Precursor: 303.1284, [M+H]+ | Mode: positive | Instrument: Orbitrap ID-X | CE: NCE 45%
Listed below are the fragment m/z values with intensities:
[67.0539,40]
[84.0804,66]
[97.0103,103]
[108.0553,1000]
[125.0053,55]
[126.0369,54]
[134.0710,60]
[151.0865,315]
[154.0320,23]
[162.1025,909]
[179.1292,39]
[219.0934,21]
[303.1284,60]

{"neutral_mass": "302.1201", "precursor_ion": "C15H19N4OS+", "fragments": "162.1025 C9H12N3+; 108.0553 C5H6N3+; 97.0103 C5H5S+", "formula": "C15H18N4OS", "rdbe": "9", "groups": "amide, aniline nitrogen, pyrrolidine, thiophene, pyrimidine", "smiles": "O=C(Cc1ccsc1)NCC1CCCN1c1ncccn1"}
